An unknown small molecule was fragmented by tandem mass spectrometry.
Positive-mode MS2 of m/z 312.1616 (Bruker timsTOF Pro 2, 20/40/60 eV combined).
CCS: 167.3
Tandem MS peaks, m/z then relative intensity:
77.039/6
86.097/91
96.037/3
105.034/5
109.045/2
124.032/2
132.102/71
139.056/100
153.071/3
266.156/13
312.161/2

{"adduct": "[M+H]+", "neutral_mass": "311.1533", "precursor_ion": "C16H23FNO4+", "fragments": "266.156 C15H21FNO2+, 139.056 C8H8FO+, 132.102 C6H14NO2+, 105.034 C7H5O+, 86.097 C5H12N+, 77.039 C6H5+", "neutral_losses": "CH2O2 (formic acid (or H2O + CO)) to 266.156", "formula": "C16H22FNO4", "rdbe": "6", "groups": "carboxylic acid; amide; methoxy; benzene ring; aryl fluoride", "name": "2-[3-(3-fluoro-4-methoxyphenyl)propanamido]-2,3-dimethylbutanoic acid", "smiles": "COc1ccc(CCC(=O)NC(C)(C(=O)O)C(C)C)cc1F"}
